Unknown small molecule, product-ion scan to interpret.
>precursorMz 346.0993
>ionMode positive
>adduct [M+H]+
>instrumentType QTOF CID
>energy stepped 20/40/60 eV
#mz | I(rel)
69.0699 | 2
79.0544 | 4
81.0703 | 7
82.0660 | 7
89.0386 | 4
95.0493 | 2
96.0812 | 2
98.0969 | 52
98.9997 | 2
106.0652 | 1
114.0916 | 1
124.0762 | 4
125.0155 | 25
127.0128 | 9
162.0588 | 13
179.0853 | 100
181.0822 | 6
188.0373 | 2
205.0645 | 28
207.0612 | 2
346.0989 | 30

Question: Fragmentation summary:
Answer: 205.0645 C7H13N2O3S+; 162.0588 C6H12NO2S+; 125.0155 C7H6Cl+; 98.0969 C6H12N+; 81.0703 C6H9+
Question: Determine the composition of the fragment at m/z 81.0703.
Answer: C6H9+
Question: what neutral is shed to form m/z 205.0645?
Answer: C7H8ClN
Question: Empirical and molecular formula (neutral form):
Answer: C14H20ClN3O3S
Question: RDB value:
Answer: 6
Question: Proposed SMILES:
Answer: NS(=O)(=O)CC1CCN(C(=O)NCc2cccc(Cl)c2)CC1
